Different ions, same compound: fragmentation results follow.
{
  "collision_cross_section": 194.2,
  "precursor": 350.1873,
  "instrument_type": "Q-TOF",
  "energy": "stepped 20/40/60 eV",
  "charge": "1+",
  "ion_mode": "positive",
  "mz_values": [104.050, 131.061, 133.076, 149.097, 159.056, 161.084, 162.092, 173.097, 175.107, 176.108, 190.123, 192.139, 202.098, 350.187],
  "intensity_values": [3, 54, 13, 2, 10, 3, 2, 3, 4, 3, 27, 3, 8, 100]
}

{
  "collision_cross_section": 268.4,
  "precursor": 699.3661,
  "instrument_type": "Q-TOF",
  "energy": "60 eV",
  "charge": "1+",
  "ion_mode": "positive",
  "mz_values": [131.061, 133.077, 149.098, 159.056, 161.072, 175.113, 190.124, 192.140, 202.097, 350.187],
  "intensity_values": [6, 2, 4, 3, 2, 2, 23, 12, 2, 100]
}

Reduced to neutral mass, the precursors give 349.1800 from 350.1873 as [M+H]+; 349.1794 from 699.3661 as [2M+H]+.
FORMULA: C21H23N3O2
FRAGMENTS: from the [2M+H]+ precursor, 350.187 C21H24N3O2+, 192.140 C12H18NO+, 190.124 C12H16NO+, 149.098 C10H13O+, 131.061 C8H7N2+
SMILES: COc1ccc2c(c1)CC(C)N(C(=O)Cc1c[nH]c3ncccc13)C2C
